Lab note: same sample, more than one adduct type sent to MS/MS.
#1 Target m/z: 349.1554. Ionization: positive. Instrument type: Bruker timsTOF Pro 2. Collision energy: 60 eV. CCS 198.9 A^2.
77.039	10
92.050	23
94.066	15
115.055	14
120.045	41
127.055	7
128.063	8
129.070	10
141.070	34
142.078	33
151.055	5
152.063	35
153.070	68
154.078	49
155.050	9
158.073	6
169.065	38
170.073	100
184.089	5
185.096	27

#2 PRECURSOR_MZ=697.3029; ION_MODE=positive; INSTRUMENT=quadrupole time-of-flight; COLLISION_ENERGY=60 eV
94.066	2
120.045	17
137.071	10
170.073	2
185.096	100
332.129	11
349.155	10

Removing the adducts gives 348.1481 from 349.1554 as [M+H]+, 348.1478 from 697.3029 as [2M+H]+.
{"formula": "C21H20N2O3", "fragments": "from the [M+H]+ precursor, 170.073 C12H10O+, 169.065 C12H9O+, 154.078 C12H10+, 153.070 C12H9+, 120.045 C7H6NO+", "smiles": "COc1ccc2cc(C(C)C(=O)Nc3ccc(C(N)=O)cc3)ccc2c1", "name": "4-[2-(6-methoxynaphthalen-2-yl)propanamido]benzamide"}
